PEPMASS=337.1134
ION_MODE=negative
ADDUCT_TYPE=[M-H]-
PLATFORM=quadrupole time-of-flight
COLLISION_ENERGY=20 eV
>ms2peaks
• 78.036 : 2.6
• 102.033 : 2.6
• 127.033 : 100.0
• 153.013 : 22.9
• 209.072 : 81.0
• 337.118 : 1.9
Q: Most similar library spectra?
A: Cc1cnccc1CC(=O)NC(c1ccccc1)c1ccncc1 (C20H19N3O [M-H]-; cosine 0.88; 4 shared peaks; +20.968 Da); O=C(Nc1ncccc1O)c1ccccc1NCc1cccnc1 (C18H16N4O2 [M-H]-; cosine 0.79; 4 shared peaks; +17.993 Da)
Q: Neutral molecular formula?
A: C18H18N4OS
Q: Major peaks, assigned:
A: 209.072 C13H9N2O-, 153.013 C6H5N2OS-, 127.033 C5H7N2S-
Q: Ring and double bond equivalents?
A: 12
Q: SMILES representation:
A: Cc1nc(CNC(=O)NC(c2ccccc2)c2ccncc2)cs1
